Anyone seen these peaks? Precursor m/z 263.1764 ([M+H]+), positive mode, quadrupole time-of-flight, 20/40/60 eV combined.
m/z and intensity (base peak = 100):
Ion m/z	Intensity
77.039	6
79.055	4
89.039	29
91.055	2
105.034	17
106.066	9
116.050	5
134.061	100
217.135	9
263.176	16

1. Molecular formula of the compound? C15H22N2O2
2. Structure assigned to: 1-[4-(3-ethoxypiperidine-1-carbonyl)phenyl]methanamine
3. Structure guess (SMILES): CCOC1CCCN(C(=O)c2ccc(CN)cc2)C1
